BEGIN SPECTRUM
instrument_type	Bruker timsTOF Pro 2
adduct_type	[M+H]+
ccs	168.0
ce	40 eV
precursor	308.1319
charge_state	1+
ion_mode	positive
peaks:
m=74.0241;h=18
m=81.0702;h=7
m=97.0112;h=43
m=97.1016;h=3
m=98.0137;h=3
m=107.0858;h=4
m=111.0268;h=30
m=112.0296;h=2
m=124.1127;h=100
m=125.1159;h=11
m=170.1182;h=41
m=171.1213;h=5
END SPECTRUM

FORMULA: C16H21NO3S
SMILES: O=C(O)C1CC2CCCCC2N1C(=O)CCc1ccsc1
NAME: 1-[3-(thiophen-3-yl)propanoyl]-octahydro-1H-indole-2-carboxylic acid
